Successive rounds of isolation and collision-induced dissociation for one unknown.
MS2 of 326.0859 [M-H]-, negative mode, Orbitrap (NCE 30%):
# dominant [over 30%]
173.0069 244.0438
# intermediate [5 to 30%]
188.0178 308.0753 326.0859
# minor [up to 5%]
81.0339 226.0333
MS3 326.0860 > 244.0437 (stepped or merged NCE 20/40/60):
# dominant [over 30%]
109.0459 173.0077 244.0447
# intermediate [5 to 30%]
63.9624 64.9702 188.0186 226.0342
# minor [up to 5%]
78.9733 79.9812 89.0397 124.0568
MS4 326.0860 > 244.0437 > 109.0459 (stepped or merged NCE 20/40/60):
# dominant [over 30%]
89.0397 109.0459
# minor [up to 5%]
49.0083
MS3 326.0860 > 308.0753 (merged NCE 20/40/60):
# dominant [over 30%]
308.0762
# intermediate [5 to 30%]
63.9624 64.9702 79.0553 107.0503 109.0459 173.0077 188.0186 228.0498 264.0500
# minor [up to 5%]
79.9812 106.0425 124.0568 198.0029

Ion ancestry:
C15H17FNO4S- -(C2H7FO2)-> C13H10NO2S-
C15H17FNO4S- -(H2O)-> C15H15FNO3S-
Question: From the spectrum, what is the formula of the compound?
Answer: C15H18FNO4S
Question: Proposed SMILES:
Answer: Cc1cc(F)ccc1S(=O)(=O)NCC(C)(O)Cc1ccco1
